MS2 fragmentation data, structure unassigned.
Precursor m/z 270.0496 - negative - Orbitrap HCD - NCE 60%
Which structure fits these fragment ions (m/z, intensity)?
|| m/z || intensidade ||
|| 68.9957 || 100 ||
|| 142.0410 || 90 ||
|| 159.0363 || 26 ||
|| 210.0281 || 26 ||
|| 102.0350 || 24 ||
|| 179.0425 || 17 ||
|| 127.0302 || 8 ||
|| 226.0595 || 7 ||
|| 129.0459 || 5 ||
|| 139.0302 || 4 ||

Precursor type [M-H]-; M(neutral) = 270.0496 + 1.0073 = 271.0569 Da.
Formula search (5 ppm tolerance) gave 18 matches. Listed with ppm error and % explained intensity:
C11H8F3N3O2 +0.1 ppm, 100%
C6H14FN5O2S2 -1.5 ppm, 66%
C9H13N5OS2 +2.7 ppm, 55%
C6H9ClF3N7 +3.2 ppm, 89%
C14H7F2N3O +4.3 ppm, 65%
Under C11H8F3N3O2, m/z 210.0281 reads as C9H3F3N3-; under C6H9ClF3N7 it has no valid formula.
In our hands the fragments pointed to C11H8F3N3O2: +0.1 ppm, RDBE 8.
Given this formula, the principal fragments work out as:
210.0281 C9H3F3N3-, loss of acetic acid (C2H4O2)
179.0425 C9H5F2N2-, loss of C2H2FNO2
159.0363 C9H4FN2-, loss of C2H3F2NO2
142.0410 C8H4N3-, loss of C3H3F3O2
68.9957 CF3-, loss of C10H7N3O2
Cleaved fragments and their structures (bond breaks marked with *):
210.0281 *Nc1nc(C(F)(F)F)nc2ccccc12
142.0410 *Nc1nc(*)nc2ccccc12
68.9957 *C(F)(F)F
Confirmed: O=C(O)CNc1nc(C(F)(F)F)nc2ccccc12 (C11H8F3N3O2).
